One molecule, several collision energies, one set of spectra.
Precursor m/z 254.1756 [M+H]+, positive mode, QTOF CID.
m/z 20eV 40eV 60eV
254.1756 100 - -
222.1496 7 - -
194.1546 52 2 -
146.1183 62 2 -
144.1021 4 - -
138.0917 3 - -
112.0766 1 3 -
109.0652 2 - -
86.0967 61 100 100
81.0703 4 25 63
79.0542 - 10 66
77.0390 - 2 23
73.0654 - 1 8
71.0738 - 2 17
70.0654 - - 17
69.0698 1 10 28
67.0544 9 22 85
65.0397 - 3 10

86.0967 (C5H12N+) becomes the base peak at high energy, while 254.1756 (C14H24NO3+) holds that role at low energy.
FRAGMENTS: 194.1546 C12H20NO+, 146.1183 C7H16NO2+, 86.0967 C5H12N+, 81.0703 C6H9+, 79.0542 C6H7+, 77.0390 C6H5+, 71.0738 C4H9N+, 70.0654 C4H8N+
FORMULA: C14H23NO3
SMILES: COC(=O)C(NC(=O)CC1C=CCC1)C(C)(C)C
NAME: methyl 2-[2-(cyclopent-2-en-1-yl)acetamido]-3,3-dimethylbutanoate
